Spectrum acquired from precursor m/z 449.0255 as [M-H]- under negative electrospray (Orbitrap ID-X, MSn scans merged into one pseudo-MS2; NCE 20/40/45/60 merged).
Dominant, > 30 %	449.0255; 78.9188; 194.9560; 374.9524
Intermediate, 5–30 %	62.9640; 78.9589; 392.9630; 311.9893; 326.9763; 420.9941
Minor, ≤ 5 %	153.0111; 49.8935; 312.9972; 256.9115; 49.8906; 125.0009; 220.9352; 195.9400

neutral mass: 450.0344
formula: C19H20BrN2O4P
rdbe: 11
class: Benzene and substituted derivatives / Anilides
smiles: c1cc(Br)cc(C#N)c1NC(=O)c1ccc(CP(=O)(OCC)OCC)cc1
name: Ibrolipim
